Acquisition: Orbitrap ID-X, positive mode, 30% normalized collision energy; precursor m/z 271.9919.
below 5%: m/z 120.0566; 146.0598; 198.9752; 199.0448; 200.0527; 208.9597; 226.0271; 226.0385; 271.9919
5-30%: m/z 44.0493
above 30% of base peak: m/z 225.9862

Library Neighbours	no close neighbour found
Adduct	[M+H]+
Formula	C10H10BrNO3
Precursor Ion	C10H11BrNO3+
Fragments	225.9862 C9H9BrNO+; 44.0493 C2H6N+
Neutral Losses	CH2O2 (formic acid (or H2O + CO)) to 225.9862
Smiles	O=C(O)C1NCCOc2ccc(Br)cc21
